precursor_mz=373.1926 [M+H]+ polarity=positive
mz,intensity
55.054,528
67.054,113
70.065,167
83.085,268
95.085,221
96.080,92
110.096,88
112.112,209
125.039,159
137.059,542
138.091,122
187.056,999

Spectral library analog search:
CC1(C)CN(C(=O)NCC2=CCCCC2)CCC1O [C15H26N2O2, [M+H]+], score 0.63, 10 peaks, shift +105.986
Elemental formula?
C18H26F2N2O4
What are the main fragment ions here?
187.056 C9H9F2O2+; 137.059 C8H9O2+; 95.085 C7H11+; 83.085 C6H11+; 55.054 C4H7+
Structure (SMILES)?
COc1ccc(CNC(=O)N2CCCC(C)(OC)CC2)cc1OC(F)F
Instrument:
Orbitrap ID-X
CE:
60% (normalized)
